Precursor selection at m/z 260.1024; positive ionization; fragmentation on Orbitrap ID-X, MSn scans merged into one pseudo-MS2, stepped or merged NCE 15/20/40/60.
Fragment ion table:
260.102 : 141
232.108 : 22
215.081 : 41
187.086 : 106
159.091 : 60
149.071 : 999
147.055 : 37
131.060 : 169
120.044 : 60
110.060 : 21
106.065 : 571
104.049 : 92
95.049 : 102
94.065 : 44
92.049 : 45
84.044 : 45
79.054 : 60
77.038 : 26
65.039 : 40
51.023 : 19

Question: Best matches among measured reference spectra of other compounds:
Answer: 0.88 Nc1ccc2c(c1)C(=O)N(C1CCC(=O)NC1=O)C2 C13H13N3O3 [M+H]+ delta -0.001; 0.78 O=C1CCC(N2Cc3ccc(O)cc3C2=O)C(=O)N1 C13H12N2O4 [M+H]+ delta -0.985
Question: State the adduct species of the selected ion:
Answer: [M+H]+
Question: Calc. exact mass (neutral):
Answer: 259.0957
Question: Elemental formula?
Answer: C13H13N3O3
Question: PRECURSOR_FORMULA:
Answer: C13H14N3O3+
Question: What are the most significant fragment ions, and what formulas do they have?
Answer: 187.086 C11H11N2O+; 149.071 C8H9N2O+; 131.060 C8H7N2+; 106.065 C7H8N+; 104.049 C7H6N+
Question: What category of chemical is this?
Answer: Isoindoles and derivatives / Isoindolines
Question: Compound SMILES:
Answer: Nc1cccc2c1CN(C1CCC(=O)NC1=O)C2=O
Question: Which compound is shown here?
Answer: Lenalidomide
